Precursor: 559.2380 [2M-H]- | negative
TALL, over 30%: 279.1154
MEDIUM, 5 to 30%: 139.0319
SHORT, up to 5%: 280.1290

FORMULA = C14H17FN2O3
RDBE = 7
INSTRUMENT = Bruker timsTOF Pro 2
COLLISION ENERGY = 40 eV
CCS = 224.0
